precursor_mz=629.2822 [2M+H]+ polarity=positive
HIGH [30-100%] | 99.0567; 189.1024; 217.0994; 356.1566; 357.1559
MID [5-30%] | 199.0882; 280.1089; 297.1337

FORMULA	C16H18N4O3
FRAGMENTS	280.1089 C16H14N3O2+; 189.1024 C11H13N2O+; 99.0567 C4H7N2O+
NAME	N-(5-methyl-1,2-oxazol-3-yl)-2-[(2-oxo-1,2,3,4-tetrahydroquinolin-7-yl)amino]propanamide
SMILES	Cc1cc(NC(=O)C(C)Nc2ccc3c(c2)NC(=O)CC3)no1
INSTRUMENT	Bruker timsTOF Pro 2
COLLISION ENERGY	40 eV
CCS	244.3
